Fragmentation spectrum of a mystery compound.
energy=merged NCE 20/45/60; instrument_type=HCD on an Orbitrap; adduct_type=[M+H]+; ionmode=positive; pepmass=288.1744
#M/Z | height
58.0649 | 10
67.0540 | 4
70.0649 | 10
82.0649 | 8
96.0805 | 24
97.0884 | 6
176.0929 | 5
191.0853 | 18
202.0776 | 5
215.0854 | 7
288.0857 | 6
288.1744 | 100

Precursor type [M+H]+; M(neutral) = 288.1744 - 1.0073 = 287.1671 Da.
At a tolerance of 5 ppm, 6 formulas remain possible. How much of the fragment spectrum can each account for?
C13H22F5N -0.4 ppm, 58%
C11H19F2N7 +0.4 ppm, 90%
C21H21N -1.0 ppm, 95%
C13H25N3O2S +1.3 ppm, 64%
C18H22FNO -4.9 ppm, 64%
Formula C21H21N matches the most product ion signal (-1.0 ppm, 12 rings plus double bonds).
Given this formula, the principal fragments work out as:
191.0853 C15H11+, loss of C6H11N
96.0805 C6H10N+, loss of C15H12
82.0649 C5H8N+, loss of C16H14
70.0649 C4H8N+, loss of C17H14
58.0649 C3H8N+, loss of C18H14
Cleavage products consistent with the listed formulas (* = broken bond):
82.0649 *CCN(C)CC*
What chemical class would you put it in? Benzenoids > Dibenzocycloheptenes
Identified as Cyproheptadine (C21H21N); SMILES: CN1CCC(=C2c3ccccc3C=Cc3ccccc32)CC1
